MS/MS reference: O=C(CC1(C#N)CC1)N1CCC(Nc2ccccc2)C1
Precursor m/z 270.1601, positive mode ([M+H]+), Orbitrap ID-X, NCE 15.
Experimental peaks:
270.160 100 C16H20N3O+
70.065 10 C4H8N+
177.102 10 C10H13N2O+
242.129 4 C14H16N3O+
